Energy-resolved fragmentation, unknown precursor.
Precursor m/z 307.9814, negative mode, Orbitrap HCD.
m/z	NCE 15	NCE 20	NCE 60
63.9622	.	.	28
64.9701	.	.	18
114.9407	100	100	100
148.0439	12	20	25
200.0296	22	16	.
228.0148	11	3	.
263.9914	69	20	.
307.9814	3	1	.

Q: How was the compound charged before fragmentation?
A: [M-H]-
Q: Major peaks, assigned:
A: 263.9914 C9H11ClNO2S2-; 228.0148 C9H10NO2S2-; 148.0439 C5H10NO2S-; 114.9407 C4ClS-; 64.9701 HO2S-; 63.9622 O2S-
Q: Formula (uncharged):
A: C10H12ClNO4S2
Q: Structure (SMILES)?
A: O=C(O)c1cc(S(=O)(=O)N2CCCCC2)sc1Cl
